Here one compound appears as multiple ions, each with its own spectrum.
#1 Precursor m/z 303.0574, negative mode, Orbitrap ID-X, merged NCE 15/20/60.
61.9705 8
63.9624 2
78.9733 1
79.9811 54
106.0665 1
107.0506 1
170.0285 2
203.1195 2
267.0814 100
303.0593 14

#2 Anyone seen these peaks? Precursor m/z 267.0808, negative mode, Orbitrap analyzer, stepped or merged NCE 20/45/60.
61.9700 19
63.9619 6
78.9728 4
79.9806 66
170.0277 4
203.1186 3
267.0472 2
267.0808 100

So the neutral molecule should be 268.0880 from 303.0574 as [M+Cl]-, 268.0881 from 267.0808 as [M-H]-.
formula	C12H16N2O3S
fragments	from the [M-H]- precursor, 170.0277 C7H8NO2S-; 79.9806 H2NO2S-; 78.9728 HNO2S-; 63.9619 O2S-; 61.9700 NOS-
smiles	Cc1ccc(S(N)(=O)=O)c(C(=O)NCC2CC2)c1
